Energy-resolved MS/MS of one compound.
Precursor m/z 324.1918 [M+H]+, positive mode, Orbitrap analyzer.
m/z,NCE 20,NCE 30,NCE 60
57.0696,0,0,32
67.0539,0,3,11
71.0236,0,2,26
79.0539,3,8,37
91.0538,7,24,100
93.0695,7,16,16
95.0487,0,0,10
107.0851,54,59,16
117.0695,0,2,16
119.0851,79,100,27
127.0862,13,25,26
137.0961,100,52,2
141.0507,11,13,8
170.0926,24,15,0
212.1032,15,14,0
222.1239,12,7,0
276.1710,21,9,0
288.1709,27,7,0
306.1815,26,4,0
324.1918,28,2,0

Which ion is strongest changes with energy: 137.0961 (C9H13O+) at the low end, 91.0538 (C7H7+) at the high end.
- Which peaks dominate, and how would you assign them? 306.1815 C16H24N3O3+, 288.1709 C16H22N3O2+, 276.1710 C15H22N3O2+, 222.1239 C11H16N3O2+, 212.1032 C9H14N3O3+, 170.0926 C7H12N3O2+, 137.0961 C9H13O+, 127.0862 C6H11N2O+
- Empirical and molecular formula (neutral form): C16H25N3O4
- Any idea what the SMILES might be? CC(C)(C)c1nnc(C(=O)NCC2CCC3(CCOCC3)O2)o1
